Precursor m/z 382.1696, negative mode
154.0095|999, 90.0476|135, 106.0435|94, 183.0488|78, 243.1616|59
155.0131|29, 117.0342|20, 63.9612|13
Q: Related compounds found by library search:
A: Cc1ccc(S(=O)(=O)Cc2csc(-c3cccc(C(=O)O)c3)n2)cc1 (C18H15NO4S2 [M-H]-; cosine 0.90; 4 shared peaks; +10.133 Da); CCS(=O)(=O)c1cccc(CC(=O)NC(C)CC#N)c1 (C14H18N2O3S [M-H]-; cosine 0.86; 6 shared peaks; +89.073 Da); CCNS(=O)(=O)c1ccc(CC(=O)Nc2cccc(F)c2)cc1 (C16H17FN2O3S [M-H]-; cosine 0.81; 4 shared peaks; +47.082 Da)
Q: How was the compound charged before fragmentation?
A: [M+HCOO]-
Q: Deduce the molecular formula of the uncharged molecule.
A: C18H27NO3S
Q: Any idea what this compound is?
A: N-(2,6-dimethylcyclohexyl)-2-[4-(ethanesulfonyl)phenyl]acetamide
Q: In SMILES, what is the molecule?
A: CCS(=O)(=O)c1ccc(CC(=O)NC2C(C)CCCC2C)cc1
Q: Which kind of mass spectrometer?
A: Bruker timsTOF Pro 2
Q: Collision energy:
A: 60 eV
Q: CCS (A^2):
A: 194.3
